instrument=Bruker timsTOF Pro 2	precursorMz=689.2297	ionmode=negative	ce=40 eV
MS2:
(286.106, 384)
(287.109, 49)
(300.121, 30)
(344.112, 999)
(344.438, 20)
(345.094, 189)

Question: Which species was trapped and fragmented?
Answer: [2M-H]-
Question: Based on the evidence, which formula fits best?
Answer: C16H18F3NO4
Question: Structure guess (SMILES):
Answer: O=C(O)COc1cccc(C(=O)NC2CCCCC2C(F)(F)F)c1
